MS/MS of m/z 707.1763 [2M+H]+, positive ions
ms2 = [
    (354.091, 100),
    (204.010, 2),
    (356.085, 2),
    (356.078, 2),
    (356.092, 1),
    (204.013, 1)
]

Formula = C18H15N3O3S
Rdbe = 13
Instrument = Bruker timsTOF Pro 2
Collision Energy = 20 eV
Ccs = 258.7
